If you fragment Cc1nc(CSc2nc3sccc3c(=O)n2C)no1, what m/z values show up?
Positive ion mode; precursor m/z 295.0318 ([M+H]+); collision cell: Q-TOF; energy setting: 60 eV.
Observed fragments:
93.0451 [87]
95.9906 [83]
96.9982 [45]
110.0058 [76]
123.9859 [20]
124.9931 [100]
126.0009 [45]
135.9853 [32] <C6H2NOS+>
138.0010 [34]
150.9959 [23] <C6H3N2OS+>
165.0122 [97] <C7H5N2OS+>
167.9575 [80] <C6H2NOS2+>
